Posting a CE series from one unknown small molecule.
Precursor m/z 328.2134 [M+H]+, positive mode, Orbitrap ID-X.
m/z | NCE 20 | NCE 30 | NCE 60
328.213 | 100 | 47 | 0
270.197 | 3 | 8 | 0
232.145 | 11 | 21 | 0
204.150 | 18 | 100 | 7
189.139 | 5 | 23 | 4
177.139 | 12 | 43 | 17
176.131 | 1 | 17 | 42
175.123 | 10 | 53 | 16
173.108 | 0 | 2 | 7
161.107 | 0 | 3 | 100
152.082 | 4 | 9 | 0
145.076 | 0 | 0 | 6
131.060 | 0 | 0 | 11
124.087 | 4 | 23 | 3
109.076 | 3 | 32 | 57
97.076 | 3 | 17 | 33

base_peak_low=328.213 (C18H26N5O+); base_peak_high=161.107 (C10H13N2+)
FORMULA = C18H25N5O
SMILES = CCN(CC)c1ccc(C=NNC(=O)Cn2nc(C)cc2C)cc1
